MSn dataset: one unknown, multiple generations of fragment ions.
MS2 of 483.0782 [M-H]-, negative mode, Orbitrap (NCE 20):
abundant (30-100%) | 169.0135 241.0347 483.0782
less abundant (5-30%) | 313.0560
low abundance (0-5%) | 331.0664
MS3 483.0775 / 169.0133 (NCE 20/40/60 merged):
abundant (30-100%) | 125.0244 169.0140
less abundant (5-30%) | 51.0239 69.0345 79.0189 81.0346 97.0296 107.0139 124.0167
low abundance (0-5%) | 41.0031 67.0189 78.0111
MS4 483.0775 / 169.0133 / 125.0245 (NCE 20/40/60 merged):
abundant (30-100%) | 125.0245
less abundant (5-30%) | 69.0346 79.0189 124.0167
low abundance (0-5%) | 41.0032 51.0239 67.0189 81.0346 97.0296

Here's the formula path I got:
C20H19O14-, minus C13H14O9 gives C7H5O5-, minus CO2 gives C6H5O3-
1. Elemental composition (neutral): C20H20O14
2. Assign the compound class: Benzene and substituted derivatives
3. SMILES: O=C(OCC1OC(O)C(O)(COC(=O)c2cc(O)c(O)c(O)c2)C1O)c1cc(O)c(O)c(O)c1
4. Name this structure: Hamamelitannin
